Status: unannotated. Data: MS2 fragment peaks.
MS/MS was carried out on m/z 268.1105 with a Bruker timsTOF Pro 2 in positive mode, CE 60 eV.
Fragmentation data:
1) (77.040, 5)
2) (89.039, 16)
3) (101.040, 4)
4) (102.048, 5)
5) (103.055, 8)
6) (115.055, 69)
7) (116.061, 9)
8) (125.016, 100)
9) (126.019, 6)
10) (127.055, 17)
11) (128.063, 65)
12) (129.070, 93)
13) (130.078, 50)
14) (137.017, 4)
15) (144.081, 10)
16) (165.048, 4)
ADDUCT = [M+H]+
NEUTRAL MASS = 267.1026
PRECURSOR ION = C14H19ClNO2+
DIAGNOSTIC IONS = 125.016 = chlorobenzyl; 77.040 = phenyl
FORMULA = C14H18ClNO2
RDBE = 6
GROUPS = amide; alcohol; benzene ring; pyrrolidine; aryl chloride
SMILES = CC(C)(O)C(=O)N1CCC(c2ccc(Cl)cc2)C1
NAME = 1-[3-(4-chlorophenyl)pyrrolidin-1-yl]-2-hydroxy-2-methylpropan-1-one
